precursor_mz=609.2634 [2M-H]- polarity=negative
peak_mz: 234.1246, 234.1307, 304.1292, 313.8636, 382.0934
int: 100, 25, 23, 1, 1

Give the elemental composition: C13H18F3N3O2. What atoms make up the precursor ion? C26H35F6N6O4-. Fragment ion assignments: 234.1246 C12H16N3O2-. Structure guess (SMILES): Cc1ncc(C(=O)NCC(C)(O)C(F)(F)F)c(C(C)C)n1. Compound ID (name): 2-methyl-4-(propan-2-yl)-N-(3,3,3-trifluoro-2-hydroxy-2-methylpropyl)pyrimidine-5-carboxamide. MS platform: Bruker timsTOF Pro 2. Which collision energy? 40 eV. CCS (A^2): 229.5.
